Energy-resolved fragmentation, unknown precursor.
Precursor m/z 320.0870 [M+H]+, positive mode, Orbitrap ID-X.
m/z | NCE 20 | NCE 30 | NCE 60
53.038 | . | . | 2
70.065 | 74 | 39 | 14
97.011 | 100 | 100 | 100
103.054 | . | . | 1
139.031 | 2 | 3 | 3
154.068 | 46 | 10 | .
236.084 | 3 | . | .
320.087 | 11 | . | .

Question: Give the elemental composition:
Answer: C17H18ClNOS
Question: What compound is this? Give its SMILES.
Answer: O=C(CCc1cccc(Cl)c1)N(Cc1ccsc1)C1CC1
